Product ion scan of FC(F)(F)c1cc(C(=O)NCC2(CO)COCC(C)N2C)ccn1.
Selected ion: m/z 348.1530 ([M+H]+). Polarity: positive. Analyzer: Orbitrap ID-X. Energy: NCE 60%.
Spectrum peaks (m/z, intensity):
178.0973, Intensität 10 / 174.0161, Intensität 32 / 163.0737, Intensität 13 / 146.0210, Intensität 16 / 140.1068, Intensität 37 / 84.0804, Intensität 17 / 82.0648, Intensität 29 / 72.0804, Intensität 100 / 70.0648, Intensität 10 / 57.0570, Intensität 28 / 44.0493, Intensität 14 / 42.0337, Intensität 14
